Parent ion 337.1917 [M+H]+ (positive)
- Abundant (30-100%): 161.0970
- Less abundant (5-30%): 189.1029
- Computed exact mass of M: 336.1838
- Which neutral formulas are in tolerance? C21H24N2O2 (+1.9 ppm), C14H21FN8O (+6.5 ppm), C14H29FN4S2 (+7.9 ppm), C15H29ClN2O4 (+8.4 ppm), C19H23F3N2 (+9.2 ppm); 31 CHNOPSFCl formulas within 10 ppm
- Provide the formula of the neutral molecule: C21H24N2O2
- Fragment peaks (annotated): 189.1029 C11H13N2O+, 161.0970 C11H13O+
- Candidate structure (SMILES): CC(=O)N1CCc2cc(NCc3cccc4c3OC(C)(C)C4)ccc21
- What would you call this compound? 1-(5-{[(2,2-dimethyl-2,3-dihydro-1-benzofuran-7-yl)methyl]amino}-2,3-dihydro-1H-indol-1-yl)ethan-1-one
- MS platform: Bruker timsTOF Pro 2
- Collision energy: 20 eV
- CCS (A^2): 188.9
